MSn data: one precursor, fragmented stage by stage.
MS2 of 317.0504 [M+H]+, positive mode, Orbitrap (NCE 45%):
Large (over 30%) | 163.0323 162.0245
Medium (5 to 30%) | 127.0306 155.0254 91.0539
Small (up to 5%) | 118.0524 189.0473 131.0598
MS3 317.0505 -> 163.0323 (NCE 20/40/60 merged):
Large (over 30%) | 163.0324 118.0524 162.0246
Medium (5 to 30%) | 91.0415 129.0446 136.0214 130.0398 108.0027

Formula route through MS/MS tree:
C16H14ClN2OS+ -(C8H7ClO)-> C8H7N2S+
Question: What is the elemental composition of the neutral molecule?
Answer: C16H13ClN2OS
Question: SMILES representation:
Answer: Cc1cc(C)c2c(N)c(C(=O)c3cccc(Cl)c3)sc2n1
